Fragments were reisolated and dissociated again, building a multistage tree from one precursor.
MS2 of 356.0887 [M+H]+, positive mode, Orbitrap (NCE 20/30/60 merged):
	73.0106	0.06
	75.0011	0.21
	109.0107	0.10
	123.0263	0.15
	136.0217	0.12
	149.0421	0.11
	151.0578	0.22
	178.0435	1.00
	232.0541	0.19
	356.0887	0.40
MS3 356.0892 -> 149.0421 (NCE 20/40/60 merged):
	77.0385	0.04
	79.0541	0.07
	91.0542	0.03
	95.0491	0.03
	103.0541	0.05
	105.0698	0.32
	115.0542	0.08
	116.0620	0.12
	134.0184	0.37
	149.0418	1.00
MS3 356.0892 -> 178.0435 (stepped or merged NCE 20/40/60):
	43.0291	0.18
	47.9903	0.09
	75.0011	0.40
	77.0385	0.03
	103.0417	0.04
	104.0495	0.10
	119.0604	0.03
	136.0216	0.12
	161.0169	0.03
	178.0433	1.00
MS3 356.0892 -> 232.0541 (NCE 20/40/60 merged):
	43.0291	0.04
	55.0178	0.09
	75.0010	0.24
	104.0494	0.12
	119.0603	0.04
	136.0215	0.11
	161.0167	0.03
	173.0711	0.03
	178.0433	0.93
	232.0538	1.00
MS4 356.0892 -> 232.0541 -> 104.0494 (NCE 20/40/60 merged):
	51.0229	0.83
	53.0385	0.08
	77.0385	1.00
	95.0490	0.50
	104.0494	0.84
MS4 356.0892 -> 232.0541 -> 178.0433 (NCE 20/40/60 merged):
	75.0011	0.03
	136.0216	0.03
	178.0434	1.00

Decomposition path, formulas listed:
C18H18N3OS2+ -(C9H9N3OS)-> C9H9S+
C18H18N3OS2+ -(C10H10OS)-> C8H8N3S+
C18H18N3OS2+ -(C7H8S)-> C11H10N3OS+ -(C3H2O)-> C8H8N3S+
FORMULA: C18H17N3OS2
SMILES: CCC(Sc1ccccc1)C(=O)Nc1nnc(-c2ccccc2)s1
